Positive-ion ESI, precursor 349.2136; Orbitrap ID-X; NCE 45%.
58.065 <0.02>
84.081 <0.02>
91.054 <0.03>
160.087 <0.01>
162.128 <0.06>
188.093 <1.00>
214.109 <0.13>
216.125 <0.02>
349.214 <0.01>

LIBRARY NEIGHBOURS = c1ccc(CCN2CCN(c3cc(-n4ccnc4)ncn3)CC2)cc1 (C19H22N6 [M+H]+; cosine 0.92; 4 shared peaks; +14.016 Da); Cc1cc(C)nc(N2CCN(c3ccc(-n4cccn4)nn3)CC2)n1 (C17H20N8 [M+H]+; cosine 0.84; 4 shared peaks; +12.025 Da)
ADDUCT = [M+H]+
FORMULA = C20H24N6
FRAGMENTS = 214.109 C11H12N5+; 188.093 C9H10N5+; 162.128 C11H16N+
RDBE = 12
SMILES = c1ccc(CCCN2CCN(c3cc(-n4cccn4)ncn3)CC2)cc1
